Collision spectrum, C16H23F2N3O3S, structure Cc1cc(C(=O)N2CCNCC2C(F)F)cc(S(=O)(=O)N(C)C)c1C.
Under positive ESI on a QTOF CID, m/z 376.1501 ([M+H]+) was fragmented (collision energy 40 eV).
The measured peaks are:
131.0498 9
133.0654 17
149.0060 10 C8H5OS+
166.0092 14
167.0165 14 C8H7O2S+
195.0116 29 C9H7O3S+
197.0274 18 C9H9O3S+
240.0696 100 C11H14NO3S+
Collision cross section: 193.6
